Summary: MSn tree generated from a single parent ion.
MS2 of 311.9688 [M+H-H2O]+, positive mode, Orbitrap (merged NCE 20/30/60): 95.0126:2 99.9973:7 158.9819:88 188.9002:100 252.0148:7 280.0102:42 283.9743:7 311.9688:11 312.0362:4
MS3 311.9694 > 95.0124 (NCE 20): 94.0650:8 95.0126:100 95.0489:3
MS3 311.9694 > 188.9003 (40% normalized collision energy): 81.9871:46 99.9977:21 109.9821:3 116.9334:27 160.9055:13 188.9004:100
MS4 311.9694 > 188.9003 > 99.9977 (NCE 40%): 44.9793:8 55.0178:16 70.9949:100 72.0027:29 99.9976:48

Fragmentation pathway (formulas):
C12H11BrNO2S+ -(C7H8BrNS)-> C5H3O2+
C12H11BrNO2S+ -(C7H9NO)-> C5H2BrOS+
1. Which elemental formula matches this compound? C12H12BrNO3S
2. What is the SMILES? CC(O)(CNC(=O)c1cc(Br)cs1)c1ccco1
